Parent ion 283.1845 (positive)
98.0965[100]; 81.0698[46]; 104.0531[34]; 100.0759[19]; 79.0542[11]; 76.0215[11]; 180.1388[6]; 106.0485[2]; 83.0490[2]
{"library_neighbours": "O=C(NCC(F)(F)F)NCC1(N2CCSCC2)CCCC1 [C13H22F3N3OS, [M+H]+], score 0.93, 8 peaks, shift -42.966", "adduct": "[M+H]+", "neutral_mass": "282.1766", "formula": "C15H26N2OS", "rdbe": "4", "smiles": "C=CCCC(=O)NCC1(N2CCSCC2)CCCC1", "instrument": "Bruker timsTOF Pro 2", "collision_energy": "40 eV", "ccs": "164.7"}
